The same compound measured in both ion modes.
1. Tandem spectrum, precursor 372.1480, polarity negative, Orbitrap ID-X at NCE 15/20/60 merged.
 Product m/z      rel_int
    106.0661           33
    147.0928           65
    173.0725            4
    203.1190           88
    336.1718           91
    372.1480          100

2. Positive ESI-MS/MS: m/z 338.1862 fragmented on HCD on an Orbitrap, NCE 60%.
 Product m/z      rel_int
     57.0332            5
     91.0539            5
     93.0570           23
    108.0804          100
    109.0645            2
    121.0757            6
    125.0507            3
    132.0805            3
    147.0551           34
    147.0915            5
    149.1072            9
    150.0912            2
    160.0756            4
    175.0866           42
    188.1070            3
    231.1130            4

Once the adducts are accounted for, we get 337.1786 from 372.1480 as [M+Cl]-; 337.1789 from 338.1862 as [M+H]+.
Q: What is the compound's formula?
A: C20H23N3O2
Q: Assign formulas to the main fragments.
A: from the [M+H]+ precursor, 175.0866 C10H11N2O+; 149.1072 C9H13N2+; 147.0551 C8H7N2O+; 108.0804 C7H10N+; 93.0570 C6H7N+
Q: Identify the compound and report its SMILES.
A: CCC(=O)N1CCCc2ccc(NC(=O)Nc3cccc(C)c3)cc21
